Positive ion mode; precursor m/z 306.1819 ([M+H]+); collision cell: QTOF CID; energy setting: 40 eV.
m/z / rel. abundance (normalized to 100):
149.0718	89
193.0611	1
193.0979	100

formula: C16H23N3O3
smiles: n1c(C(=O)N2CC(O)(C3CC3)C2)c2c(n1C)C(C)OC(C)C2
name: rac-3-cyclopropyl-1-[(5R,7S)-1,5,7-trimethyl-1H,4H,5H,7H-pyrano[3,4-c]pyrazole-3-carbonyl]azetidin-3-ol
